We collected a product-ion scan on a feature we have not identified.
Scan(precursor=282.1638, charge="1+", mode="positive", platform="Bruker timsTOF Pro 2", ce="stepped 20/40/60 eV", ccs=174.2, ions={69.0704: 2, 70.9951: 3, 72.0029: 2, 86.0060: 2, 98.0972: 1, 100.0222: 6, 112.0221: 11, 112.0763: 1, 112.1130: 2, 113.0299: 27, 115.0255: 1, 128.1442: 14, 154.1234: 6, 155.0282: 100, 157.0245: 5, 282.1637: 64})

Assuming [M+H]+, what neutral mass results? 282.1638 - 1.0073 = 281.1565 Da.
Mass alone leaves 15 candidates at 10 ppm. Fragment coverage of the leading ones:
C14H23N3OS +1.2 ppm, 96%
C13H25ClFNO2 +2.6 ppm, 65%
C11H24FN3O2S -2.9 ppm, 36%
C12H25FNO3P +3.3 ppm, 69%
In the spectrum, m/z 113.0299 is attributed to C5H7NS+ from C14H23N3OS, which C12H25FNO3P cannot reproduce.
The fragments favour C14H23N3OS (+1.2 ppm; RDBE 5).
Fragment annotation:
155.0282 C6H7N2OS+, loss of C8H17N
154.1234 C9H16NO+, loss of C5H8N2S
128.1442 C8H18N+, loss of C6H6N2OS
113.0299 C5H7NS+, loss of C9H17N2O
112.0221 C5H6NS+, loss of C9H18N2O
100.0222 C4H6NS+, loss of C10H18N2O
Structural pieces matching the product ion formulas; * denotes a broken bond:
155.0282 *C(=O)NCc1cnc(C)s1
154.1234 *C(=O)N1CCC(C(C)C)CC1
128.1442 *N1CCC(C(C)C)CC1
113.0299 *Cc1cnc(C)s1
So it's Cc1ncc(CNC(=O)N2CCC(C(C)C)CC2)s1, which fits C14H23N3OS.
